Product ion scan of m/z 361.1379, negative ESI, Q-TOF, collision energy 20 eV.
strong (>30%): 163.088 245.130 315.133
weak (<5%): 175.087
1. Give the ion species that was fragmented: [M+HCOO]-
2. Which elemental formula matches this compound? C15H19F3N2O2
3. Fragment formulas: 315.133 C15H18F3N2O2-, 245.130 C14H17N2O2-, 163.088 C9H11N2O-
4. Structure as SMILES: CC(=O)Nc1ccccc1CN1CCC(O)(C(F)(F)F)CC1
